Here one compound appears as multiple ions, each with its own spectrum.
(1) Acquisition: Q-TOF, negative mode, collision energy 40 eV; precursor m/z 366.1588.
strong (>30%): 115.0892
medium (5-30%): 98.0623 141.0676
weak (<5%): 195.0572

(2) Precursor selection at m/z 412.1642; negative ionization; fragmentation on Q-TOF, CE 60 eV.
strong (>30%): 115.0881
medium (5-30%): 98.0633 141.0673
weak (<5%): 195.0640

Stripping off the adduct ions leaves 367.1661 from 366.1588 as [M-H]-, 367.1660 from 412.1642 as [M+HCOO]-.
Formula: C18H26ClN3O3
Fragments: from the [M+HCOO]- precursor, 141.0673 C6H9N2O2-; 115.0881 C5H11N2O-
Smiles: CCNC(=O)C(C)NC(=O)NCC1(c2cccc(Cl)c2)CCOCC1
